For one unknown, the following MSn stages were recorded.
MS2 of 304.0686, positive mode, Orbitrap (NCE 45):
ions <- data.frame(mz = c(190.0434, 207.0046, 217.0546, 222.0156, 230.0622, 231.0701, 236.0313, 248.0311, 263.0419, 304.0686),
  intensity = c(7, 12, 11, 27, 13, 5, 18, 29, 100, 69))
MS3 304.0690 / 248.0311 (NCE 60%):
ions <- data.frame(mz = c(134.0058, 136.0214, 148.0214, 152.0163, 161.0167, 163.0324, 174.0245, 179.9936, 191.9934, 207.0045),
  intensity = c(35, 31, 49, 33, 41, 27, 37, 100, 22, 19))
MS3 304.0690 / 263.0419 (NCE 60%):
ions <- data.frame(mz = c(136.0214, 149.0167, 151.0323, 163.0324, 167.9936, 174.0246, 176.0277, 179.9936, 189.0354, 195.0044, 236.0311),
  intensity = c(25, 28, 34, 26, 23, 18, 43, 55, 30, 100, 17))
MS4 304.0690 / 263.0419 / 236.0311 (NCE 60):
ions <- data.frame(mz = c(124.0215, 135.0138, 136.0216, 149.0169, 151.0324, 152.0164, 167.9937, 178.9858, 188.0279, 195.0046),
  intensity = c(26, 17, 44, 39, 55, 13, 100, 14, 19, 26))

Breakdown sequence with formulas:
C13H14N5S2+, minus C2H4N2 gives C11H10N3S2+
C13H14N5S2+, minus C2H3N gives C11H11N4S2+, minus CHN gives C10H10N3S2+
{"adduct": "[M+H]+", "formula": "C13H13N5S2", "smiles": "CNc1nc(-c2cccc(-c3csc(NC)n3)n2)cs1"}
